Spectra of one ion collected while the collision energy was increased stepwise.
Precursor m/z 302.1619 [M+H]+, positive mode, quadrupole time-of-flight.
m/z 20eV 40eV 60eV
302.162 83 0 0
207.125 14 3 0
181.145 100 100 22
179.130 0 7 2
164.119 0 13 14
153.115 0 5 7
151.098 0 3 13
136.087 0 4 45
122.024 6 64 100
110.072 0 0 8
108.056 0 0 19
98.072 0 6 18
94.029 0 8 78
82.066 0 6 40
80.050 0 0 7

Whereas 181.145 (C9H17N4+) is the most intense fragment under gentle conditions, 122.024 (C6H4NO2+) prevails under harsh ones.
{"fragments": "207.125 C10H15N4O+; 181.145 C9H17N4+; 164.119 C9H14N3+; 151.098 C7H11N4+; 136.087 C7H10N3+; 122.024 C6H4NO2+; 108.056 C5H6N3+; 98.072 C4H8N3+", "formula": "C15H19N5O2", "smiles": "C(=O)(c1ccc(O)nc1)N1CCC(c2nncn2CC)CC1"}
